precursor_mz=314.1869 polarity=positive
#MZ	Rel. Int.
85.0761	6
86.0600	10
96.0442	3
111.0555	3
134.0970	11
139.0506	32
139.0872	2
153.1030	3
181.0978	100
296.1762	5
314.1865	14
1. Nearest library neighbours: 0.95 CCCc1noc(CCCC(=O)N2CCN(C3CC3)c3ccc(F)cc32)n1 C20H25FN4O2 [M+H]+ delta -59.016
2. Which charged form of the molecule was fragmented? [M+H]+
3. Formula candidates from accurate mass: C13H26F3N3S (-1.1 ppm), C12H29Cl2N5 (-1.2 ppm), C18H23N3O2 (+1.9 ppm), C12H25F2N3O4 (-5.4 ppm), C11H20FN9O (+6.8 ppm); 26 CHNOPSFCl formulas within 10 ppm
4. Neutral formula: C18H23N3O2
5. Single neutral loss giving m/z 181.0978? C9H11N
6. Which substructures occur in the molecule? amide, benzene ring
7. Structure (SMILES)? CCCc1noc(CCCC(=O)Nc2ccc3c(c2)CCC3)n1
8. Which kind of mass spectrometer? Bruker timsTOF Pro 2
9. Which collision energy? 20 eV
10. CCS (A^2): 181.8
